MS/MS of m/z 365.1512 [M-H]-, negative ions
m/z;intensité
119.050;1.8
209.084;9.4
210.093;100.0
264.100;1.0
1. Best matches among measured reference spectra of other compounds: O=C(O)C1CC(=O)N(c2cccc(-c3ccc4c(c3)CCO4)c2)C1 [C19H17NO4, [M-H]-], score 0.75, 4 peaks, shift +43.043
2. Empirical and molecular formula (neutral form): C21H22N2O4
3. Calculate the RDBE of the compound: 12
4. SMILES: c1ccc(NC(=O)C2CC(O)CN2C(C)=O)cc1-c1ccc2c(c1)CCO2
5. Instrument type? Bruker timsTOF Pro 2
6. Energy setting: 60 eV
7. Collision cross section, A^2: 198.3
